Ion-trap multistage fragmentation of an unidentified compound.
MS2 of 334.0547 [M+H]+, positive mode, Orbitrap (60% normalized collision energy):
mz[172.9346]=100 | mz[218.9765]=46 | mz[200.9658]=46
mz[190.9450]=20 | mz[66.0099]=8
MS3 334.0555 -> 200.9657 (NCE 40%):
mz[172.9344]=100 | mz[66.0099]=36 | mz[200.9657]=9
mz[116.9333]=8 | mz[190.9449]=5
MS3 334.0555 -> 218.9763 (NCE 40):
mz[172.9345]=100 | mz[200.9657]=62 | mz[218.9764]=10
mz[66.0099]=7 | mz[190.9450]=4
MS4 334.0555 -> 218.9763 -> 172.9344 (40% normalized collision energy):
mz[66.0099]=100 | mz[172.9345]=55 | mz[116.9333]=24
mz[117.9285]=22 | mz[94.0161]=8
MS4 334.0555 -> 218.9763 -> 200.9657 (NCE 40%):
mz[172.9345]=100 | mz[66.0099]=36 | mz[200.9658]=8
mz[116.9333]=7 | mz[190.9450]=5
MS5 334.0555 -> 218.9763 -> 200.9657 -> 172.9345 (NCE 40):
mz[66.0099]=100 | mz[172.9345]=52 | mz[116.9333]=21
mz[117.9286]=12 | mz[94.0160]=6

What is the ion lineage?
C15H17BrN3O+ -(C9H11N)-> C6H6BrN2O+
1. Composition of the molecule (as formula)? C15H16BrN3O
2. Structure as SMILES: CCn1cc(Br)c(C(=O)Nc2ccc3c(c2)CCC3)n1
